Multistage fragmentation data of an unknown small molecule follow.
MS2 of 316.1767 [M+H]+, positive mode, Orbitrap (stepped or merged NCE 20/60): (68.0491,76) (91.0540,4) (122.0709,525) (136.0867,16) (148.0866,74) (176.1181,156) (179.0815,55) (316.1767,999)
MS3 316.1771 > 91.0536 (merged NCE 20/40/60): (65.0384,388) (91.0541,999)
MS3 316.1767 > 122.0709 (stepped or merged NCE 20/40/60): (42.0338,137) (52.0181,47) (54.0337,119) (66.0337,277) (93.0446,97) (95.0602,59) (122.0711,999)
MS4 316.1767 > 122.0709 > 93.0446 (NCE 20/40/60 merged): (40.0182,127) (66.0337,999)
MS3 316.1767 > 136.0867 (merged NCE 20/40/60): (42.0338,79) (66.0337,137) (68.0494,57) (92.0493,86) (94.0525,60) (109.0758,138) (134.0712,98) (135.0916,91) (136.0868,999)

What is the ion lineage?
C16H22N5O2+ -(C10H14N2O2)-> C6H8N3+ -(CH3N)-> C5H5N2+
C16H22N5O2+ -(C9H12N2O2)-> C7H10N3+
formula	C16H21N5O2
smiles	Cc1cc(N2CCC(N3CC(=O)N(C4CC4)C3=O)CC2)ncn1
